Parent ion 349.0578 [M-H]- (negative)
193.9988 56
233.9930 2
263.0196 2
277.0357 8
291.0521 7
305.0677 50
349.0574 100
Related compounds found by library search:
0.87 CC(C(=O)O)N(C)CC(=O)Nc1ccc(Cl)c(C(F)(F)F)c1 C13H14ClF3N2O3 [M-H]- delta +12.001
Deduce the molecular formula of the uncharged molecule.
C14H14ClF3N2O3
Fragmentation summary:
305.0677 C13H13ClF3N2O-, 277.0357 C11H9ClF3N2O-, 193.9988 C7H4ClF3N-
Losses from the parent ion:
CO2 (carbon dioxide) to 305.0677
Number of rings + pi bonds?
7
Connectivity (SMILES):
CN(CC(=O)Nc1ccc(Cl)c(C(F)(F)F)c1)C1CCOC1=O
MS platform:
Bruker timsTOF Pro 2
Energy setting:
20 eV
Collision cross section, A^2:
173.9
